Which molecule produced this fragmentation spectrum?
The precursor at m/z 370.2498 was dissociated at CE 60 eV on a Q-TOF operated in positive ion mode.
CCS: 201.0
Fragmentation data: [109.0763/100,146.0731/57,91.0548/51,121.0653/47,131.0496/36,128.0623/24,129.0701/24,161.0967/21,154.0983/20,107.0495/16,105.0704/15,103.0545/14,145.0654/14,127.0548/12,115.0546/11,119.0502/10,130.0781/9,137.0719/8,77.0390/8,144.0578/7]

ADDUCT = [M+H]+
FORMULA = C22H31N3O2
SMILES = c1(OC)ccc(C(NC(=O)Cc2c(C)nn(CC(C)C)c2C)C2CC2)cc1
NAME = N-[cyclopropyl(4-methoxyphenyl)methyl]-2-[3,5-dimethyl-1-(2-methylpropyl)-1H-pyrazol-4-yl]acetamide
